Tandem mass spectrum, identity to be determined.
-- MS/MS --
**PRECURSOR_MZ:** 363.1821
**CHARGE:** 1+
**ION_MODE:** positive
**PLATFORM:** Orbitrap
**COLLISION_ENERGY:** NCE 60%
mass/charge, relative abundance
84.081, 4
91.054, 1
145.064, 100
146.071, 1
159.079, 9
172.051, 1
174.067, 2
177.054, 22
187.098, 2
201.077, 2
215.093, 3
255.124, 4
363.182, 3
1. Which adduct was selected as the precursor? [M+H]+
2. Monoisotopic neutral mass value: 362.1743
3. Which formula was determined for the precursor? C21H23N4O2+
4. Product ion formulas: 255.124 C14H15N4O+, 215.093 C11H11N4O+, 145.064 C8H7N3+, 84.081 C5H10N+
5. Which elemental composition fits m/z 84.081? C5H10N+
6. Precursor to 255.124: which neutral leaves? C7H8O
7. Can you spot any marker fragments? 84.081 = tetrahydropyridinium (piperidine type)
8. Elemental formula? C21H22N4O2
9. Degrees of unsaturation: 13
10. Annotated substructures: amide, alcohol, benzene ring, piperidine
11. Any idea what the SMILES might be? O=C(c1ccc(-n2cnnc2)cc1)N1CCC(C(O)c2ccccc2)CC1
